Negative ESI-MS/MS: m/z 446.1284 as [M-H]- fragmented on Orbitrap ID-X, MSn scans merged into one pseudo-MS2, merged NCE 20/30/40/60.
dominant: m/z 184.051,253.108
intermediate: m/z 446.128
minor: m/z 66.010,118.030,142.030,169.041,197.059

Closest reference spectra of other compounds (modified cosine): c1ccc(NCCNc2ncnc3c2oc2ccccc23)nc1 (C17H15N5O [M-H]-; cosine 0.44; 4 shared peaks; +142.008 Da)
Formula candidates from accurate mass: C23H21N5O3S (-1.9 ppm), C24H27Cl2NO3 (-2.5 ppm), C14H29N3O9S2 (+2.6 ppm), C23H18F5N3O (-3.0 ppm); 119 CHNOPSFCl formulas within 5 ppm
Which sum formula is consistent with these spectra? C23H21N5O3S
Formula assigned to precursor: C23H20N5O3S-
Key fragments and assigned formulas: 253.108 C14H13N4O-, 184.051 C10H6N3O-, 118.030 C7H4NO-
What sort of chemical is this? Organoheterocyclic compounds > Diazinanes > Piperazines
Title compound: Amuvatinib
Give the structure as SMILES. S=C(NCc1ccc2c(c1)OCO2)N1CCN(c2ncnc3c2oc2ccccc23)CC1
